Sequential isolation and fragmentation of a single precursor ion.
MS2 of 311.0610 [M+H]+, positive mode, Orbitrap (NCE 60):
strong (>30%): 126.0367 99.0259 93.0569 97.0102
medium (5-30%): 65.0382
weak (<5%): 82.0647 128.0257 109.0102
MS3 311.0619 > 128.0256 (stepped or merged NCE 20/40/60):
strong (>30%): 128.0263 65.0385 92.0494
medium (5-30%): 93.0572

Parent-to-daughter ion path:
C14H16ClN2O2S+ -(C8H9NO2S)-> C6H7ClN+
What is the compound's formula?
C14H15ClN2O2S
Annotation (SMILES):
COC(CNC(=O)Nc1ccccc1Cl)c1ccsc1
